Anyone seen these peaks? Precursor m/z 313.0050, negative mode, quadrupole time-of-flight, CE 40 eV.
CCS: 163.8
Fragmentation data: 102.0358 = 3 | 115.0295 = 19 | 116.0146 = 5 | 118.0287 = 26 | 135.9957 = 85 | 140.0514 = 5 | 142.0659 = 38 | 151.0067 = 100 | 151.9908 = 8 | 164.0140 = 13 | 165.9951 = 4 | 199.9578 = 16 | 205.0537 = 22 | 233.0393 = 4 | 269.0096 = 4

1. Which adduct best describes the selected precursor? [M-H]-
2. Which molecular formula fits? C12H11ClN2O4S
3. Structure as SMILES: N#Cc1ccc(S(=O)(=O)N2CCC(C(=O)O)C2)c(Cl)c1
